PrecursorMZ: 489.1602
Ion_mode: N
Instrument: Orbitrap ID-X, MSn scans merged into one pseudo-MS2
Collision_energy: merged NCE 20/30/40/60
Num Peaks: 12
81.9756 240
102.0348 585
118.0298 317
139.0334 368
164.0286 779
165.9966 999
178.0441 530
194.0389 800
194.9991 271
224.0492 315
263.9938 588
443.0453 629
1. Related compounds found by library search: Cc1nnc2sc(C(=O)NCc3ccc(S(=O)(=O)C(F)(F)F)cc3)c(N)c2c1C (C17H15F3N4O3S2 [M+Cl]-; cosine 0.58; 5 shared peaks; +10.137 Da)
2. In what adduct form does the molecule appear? [M+Cl]-
3. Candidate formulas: C21H23F5N6 (+0.8 ppm), C17H31FN4O7S (+2.3 ppm), C24H32ClFO5 (-3.2 ppm), C18H24F2N8O4 (+4.3 ppm); 103 CHNOPSFCl formulas within 5 ppm
4. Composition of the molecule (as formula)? C24H32ClFO5
5. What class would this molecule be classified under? Steroids and steroid derivatives / Pregnane steroids
6. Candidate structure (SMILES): CC1(C)OC2CC3C4CCC5=CC(=O)CCC5(C)C4(F)C(O)CC3(C)C2(C(=O)CCl)O1
7. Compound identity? halcinonide
